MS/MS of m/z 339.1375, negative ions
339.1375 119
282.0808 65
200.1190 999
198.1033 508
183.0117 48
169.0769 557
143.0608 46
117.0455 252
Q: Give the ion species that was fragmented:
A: [M-H]-
Q: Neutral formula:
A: C19H21ClN4
Q: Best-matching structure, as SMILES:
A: Clc1cccc(CN=C2Nc3ccccc3NC23CCNCC3)c1
Q: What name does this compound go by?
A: Liproxstatin-1
Q: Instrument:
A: Orbitrap ID-X
Q: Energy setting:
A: NCE 45
